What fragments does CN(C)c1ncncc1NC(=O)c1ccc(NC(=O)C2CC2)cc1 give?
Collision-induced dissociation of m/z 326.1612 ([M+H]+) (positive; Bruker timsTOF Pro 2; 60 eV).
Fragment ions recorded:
65.0396=2
92.0500=38 = C6H6N+
96.0561=5 = C4H6N3+
109.0639=4
120.0449=100 = C7H6NO+
121.0289=3
123.0671=6 = C5H7N4+
131.0611=3 = C8H7N2+
139.0983=5 = C6H11N4+
165.0779=3 = C7H9N4O+
CCS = 188.9
